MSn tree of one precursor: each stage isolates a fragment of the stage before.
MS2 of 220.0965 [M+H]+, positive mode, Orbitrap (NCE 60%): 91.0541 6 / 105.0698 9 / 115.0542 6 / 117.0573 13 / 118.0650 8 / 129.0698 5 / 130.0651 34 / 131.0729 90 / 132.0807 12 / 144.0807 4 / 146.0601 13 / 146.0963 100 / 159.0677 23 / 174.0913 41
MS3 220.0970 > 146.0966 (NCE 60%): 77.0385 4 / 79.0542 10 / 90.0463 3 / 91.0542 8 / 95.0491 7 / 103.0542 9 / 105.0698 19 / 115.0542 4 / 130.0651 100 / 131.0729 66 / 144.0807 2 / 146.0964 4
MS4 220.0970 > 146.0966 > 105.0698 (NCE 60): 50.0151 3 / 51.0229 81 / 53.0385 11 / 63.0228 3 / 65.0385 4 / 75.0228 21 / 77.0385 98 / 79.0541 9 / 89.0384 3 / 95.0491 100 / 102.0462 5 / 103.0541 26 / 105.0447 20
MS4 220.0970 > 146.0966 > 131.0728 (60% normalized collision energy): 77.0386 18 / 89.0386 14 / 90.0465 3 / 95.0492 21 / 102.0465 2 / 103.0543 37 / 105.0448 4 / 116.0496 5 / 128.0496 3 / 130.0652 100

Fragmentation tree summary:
C12H14NO3+ -(C2H2O3)-> C10H12N+ -(C2H3N)-> C8H9+
C12H14NO3+ -(C2H2O3)-> C10H12N+ -(CH3)-> C9H9N+
1. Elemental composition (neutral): C12H13NO3
2. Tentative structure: CN1C(=O)CC(C)(C(=O)O)c2ccccc21
